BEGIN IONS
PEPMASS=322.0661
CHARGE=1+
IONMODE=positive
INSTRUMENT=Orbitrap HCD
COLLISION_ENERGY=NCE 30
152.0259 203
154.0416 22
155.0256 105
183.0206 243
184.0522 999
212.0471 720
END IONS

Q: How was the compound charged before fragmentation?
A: [M+H]+
Q: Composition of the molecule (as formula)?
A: C16H16ClNO2S
Q: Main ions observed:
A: 212.0471 C10H11ClNO2+; 184.0522 C9H11ClNO+; 183.0206 C9H8ClO2+
Q: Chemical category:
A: Carboxylic acids and derivatives / Amino acids, peptides, and analogues
Q: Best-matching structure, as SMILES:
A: COC(=O)C(c1ccccc1Cl)N1CCc2sccc2C1
Q: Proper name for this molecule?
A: clopidogrel
